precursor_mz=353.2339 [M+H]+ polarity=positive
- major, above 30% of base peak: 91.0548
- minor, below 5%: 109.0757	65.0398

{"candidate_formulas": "C21H28N4O (+0.9 ppm), C18H37FOS2 (-1.0 ppm), C21H36S2 (+2.2 ppm), C20H32O5 (+4.7 ppm); 27 CHNOPSFCl formulas within 10 ppm", "formula": "C21H28N4O", "fragments": "109.0757 C6H9N2+, 91.0548 C7H7+, 65.0398 C5H5+", "diagnostic_ions": "91.0548 = benzyl/tropylium", "rdbe": "10", "groups": "amide, tertiary amine, benzene ring, pyrrolidine, pyrazole", "smiles": "Cc1n[nH]c(C)c1CCC(=O)N1CC2CN(Cc3ccccc3)CC2C1", "instrument": "Bruker timsTOF Pro 2", "collision_energy": "60 eV", "ccs": "184.1"}
